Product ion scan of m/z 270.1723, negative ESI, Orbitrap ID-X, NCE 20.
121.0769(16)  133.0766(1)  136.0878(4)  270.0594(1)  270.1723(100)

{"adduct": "[M-H]-", "formula": "C15H21N5", "rdbe": "8", "smiles": "CCc1cc(N2CCC(c3ncc[nH]3)CC2)nc(C)n1"}
